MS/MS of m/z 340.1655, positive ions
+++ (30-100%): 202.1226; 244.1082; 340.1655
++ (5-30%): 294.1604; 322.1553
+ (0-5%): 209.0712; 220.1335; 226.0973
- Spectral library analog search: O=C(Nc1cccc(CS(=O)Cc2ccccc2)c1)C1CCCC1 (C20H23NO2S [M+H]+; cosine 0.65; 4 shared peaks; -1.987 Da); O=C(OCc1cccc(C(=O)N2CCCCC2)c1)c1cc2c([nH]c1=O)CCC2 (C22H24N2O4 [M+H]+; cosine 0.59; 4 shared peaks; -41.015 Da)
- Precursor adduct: [M+H]+
- Formula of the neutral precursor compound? C19H21N3O3
- Which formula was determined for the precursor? C19H22N3O3+
- Identify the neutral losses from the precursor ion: H2O (water) to 322.1553
- Tentative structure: O=C(O)c1cccc(NCc2cccc(NC(=O)C3CCCC3)c2)n1
- Which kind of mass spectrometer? Orbitrap ID-X
- Which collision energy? NCE 20%
